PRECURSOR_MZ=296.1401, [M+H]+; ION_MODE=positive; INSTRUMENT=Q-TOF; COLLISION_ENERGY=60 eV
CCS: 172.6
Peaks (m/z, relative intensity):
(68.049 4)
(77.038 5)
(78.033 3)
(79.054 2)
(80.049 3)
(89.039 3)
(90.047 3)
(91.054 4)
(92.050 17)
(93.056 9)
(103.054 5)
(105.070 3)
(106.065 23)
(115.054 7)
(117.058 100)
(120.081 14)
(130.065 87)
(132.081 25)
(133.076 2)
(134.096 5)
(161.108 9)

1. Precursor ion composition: C17H18N3O2+
2. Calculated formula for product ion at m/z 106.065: C7H8N+
3. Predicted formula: C17H17N3O2
4. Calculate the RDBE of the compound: 11
5. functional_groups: tertiary amine, pyridine, pyrrolidine, furan
6. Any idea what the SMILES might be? c1cncc(C2CCN(Cc3cc(-c4ccco4)on3)C2)c1
